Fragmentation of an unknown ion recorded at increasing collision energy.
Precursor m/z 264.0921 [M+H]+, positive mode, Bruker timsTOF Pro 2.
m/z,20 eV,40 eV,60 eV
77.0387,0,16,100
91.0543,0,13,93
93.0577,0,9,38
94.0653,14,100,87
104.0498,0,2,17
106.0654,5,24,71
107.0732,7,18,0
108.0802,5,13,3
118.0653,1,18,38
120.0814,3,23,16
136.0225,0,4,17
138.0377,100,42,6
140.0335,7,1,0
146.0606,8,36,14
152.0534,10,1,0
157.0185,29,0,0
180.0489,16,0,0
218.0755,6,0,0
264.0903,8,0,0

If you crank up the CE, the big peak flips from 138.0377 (C7H8NS+) to 77.0387 (C6H5+).
Fragments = 180.0489 C9H10NOS+; 157.0185 C4H5N4OS+; 152.0534 C8H10NS+; 146.0606 C9H8NO+; 138.0377 C7H8NS+; 136.0225 C7H6NS+; 120.0814 C8H10N+; 118.0653 C8H8N+
Formula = C11H13N5OS
Smiles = Cc1ccccc1NC(=O)CSc1nnnn1C
